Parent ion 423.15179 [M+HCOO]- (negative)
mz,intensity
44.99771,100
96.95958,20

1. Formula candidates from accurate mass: C15H24F2N4O3S (-0.3 ppm), C16H28FN2O3PS (-1.7 ppm), C13H24ClFN8S (+4.9 ppm); 51 CHNOPSFCl formulas within 5 ppm
2. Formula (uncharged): C15H24F2N4O3S
3. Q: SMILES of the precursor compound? CS(=O)(=O)N(CCC1CCCC1(F)F)Cc1nnc2n1CCOCC2
4. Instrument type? Orbitrap ID-X
5. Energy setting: NCE 15%
